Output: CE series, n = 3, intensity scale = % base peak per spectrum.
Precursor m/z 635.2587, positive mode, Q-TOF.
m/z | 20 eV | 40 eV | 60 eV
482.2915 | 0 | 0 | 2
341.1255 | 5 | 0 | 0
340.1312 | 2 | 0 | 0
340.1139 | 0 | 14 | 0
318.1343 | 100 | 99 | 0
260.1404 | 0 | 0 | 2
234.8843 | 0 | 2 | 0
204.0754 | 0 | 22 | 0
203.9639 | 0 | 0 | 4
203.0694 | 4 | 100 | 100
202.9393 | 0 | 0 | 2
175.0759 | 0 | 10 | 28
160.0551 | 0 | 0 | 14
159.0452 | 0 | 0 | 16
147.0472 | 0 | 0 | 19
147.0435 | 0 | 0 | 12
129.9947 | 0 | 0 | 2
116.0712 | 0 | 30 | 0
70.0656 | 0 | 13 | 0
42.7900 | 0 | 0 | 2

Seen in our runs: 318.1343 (C17H20NO5+) tops the low-energy scan, 203.0694 (C12H11O3+) tops the high-energy scan.
ADDUCT	[2M+H]+
FRAGMENTS	318.1343 C17H20NO5+; 203.0694 C12H11O3+; 175.0759 C11H11O2+; 159.0452 C10H7O2+; 147.0435 C9H7O2+; 116.0712 C5H10NO2+; 70.0656 C4H8N+
FORMULA	C17H19NO5
SMILES	O=C(O)C1CCCN1C(=O)C1CC1c1ccc2c(c1)OCCO2
